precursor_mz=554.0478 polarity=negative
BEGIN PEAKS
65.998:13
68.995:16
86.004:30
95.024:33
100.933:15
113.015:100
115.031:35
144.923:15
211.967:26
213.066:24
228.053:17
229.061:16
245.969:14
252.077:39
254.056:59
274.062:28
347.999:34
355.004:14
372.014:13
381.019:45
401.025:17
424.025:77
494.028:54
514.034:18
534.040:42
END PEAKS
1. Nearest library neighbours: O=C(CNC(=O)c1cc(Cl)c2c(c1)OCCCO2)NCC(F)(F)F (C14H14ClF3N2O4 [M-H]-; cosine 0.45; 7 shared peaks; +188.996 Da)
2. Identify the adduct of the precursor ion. [M-H]-
3. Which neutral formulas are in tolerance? C22H17Cl2F6N3O3 (-0.1 ppm), C16H21ClF3N3O11S (+2.4 ppm), C18H12F3N9O7S (+3.3 ppm), C16H22Cl2F3N5O7S (-3.3 ppm), C14H23ClF4NO13P (+3.4 ppm); 360 CHNOPSFCl formulas within 5 ppm
4. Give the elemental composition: C22H17Cl2F6N3O3
5. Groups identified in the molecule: amide; benzene ring; trifluoromethyl; aryl chloride
6. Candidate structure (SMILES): Cc1cc(C2=NOC(c3cc(Cl)cc(Cl)c3)(C(F)(F)F)C2)ccc1C(=O)NCC(=O)NCC(F)(F)F
7. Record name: Fluralaner
8. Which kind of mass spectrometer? Orbitrap ID-X
9. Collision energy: 30% (normalized)
